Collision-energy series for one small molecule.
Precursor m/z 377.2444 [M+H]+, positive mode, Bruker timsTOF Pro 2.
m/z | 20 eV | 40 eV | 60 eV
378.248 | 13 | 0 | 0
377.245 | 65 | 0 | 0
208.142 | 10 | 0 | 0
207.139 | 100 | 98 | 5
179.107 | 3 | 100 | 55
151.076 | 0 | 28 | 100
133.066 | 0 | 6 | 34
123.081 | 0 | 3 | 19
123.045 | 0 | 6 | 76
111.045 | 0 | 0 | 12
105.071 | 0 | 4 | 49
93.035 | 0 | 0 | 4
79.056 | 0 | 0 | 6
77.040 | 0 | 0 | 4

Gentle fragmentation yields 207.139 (C13H19O2+) as the main ion, while stronger fragmentation makes 151.076 (C9H11O2+) the main ion.
Write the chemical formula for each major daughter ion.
207.139 C13H19O2+, 179.107 C11H15O2+, 151.076 C9H11O2+, 133.066 C9H9O+, 123.081 C8H11O+, 105.071 C8H9+
Which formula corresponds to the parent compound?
C21H32N2O4
Suggested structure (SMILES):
CCOc1ccc(C(C)(C)C(=O)NC2CCC(=O)NC2(C)C)cc1OCC
